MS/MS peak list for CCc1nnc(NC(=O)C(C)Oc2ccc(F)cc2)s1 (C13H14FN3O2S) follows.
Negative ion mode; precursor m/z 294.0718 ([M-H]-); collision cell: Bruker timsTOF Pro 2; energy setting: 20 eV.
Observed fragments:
intense | 111.0254 [C6H4FO-]	294.0727 [C13H13FN3O2S-]
moderate | 129.0129	182.0394 [C7H8N3OS-]	207.0579	222.0509 [C10H9FN3S-]
faint | 95.0255	128.0279 [C4H6N3S-]	135.0365
CCS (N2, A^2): 170.2
